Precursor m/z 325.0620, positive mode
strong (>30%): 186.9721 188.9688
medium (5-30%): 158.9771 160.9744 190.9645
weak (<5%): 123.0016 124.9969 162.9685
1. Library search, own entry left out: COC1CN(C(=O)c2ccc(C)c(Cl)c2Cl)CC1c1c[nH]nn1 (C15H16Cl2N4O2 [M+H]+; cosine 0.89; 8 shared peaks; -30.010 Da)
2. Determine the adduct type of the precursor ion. [M+H]+
3. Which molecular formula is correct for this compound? C14H14Cl2N4O
4. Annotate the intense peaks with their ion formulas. 186.9721 C8H5Cl2O+; 158.9771 C7H5Cl2+
5. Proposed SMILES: Cc1ccc(C(=O)N2CCC(c3nnc[nH]3)C2)c(Cl)c1Cl
6. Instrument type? Bruker timsTOF Pro 2
7. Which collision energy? 40 eV
8. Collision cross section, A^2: 170.7
